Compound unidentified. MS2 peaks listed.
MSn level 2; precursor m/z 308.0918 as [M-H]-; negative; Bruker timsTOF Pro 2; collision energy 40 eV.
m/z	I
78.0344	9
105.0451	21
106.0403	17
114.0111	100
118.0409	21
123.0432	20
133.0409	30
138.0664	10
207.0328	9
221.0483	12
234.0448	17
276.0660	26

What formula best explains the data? C13H16ClN5O2
Identify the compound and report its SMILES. COC1CN(C(=O)c2cc(Cl)cn2C)CC1c1c[nH]nn1
